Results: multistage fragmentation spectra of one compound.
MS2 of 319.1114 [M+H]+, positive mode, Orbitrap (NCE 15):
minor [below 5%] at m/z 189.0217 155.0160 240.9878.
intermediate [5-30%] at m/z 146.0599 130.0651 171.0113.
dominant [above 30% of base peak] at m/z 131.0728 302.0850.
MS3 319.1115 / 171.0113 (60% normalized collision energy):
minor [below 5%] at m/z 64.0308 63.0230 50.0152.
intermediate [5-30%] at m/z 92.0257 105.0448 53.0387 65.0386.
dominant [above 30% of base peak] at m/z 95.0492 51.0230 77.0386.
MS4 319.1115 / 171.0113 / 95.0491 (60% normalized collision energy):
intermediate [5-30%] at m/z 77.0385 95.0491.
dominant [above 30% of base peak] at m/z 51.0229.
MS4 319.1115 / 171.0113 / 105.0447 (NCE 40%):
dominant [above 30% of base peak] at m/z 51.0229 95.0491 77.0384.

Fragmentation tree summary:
C16H19N2O3S+, minus C9H12N2 gives C7H7O3S+, minus CO2S gives C6H7O+
{"formula": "C16H18N2O3S", "smiles": "c1cccc2c1CC(NS(=O)(=O)c1ccccc1OC)C2N"}
